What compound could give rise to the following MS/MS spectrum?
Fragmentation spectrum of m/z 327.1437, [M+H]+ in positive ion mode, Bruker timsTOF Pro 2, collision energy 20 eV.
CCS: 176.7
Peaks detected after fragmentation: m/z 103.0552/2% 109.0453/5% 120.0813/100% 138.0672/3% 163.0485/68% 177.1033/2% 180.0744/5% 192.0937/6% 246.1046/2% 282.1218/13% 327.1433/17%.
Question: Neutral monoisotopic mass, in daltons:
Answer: 326.1354
Question: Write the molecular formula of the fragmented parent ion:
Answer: C15H18F3N4O+
Question: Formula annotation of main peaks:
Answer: 282.1218 C14H15F3N3+, 180.0744 C6H9F3N3+, 163.0485 C6H6F3N2+, 138.0672 C6H8N3O+, 120.0813 C8H10N+
Question: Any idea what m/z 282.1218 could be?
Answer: C14H15F3N3+
Question: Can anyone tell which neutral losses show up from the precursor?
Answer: CH3NO (formamide (or NH3 + CO)) to 282.1218
Question: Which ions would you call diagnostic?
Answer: 120.0813 = phenylalanine immonium
Question: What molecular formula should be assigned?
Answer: C15H17F3N4O
Question: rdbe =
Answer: 8
Question: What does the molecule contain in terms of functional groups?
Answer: amide, primary amine, benzene ring, pyrazole, trifluoromethyl
Question: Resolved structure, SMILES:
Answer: Cn1cc(CNC(=O)C(N)Cc2ccccc2)c(C(F)(F)F)n1
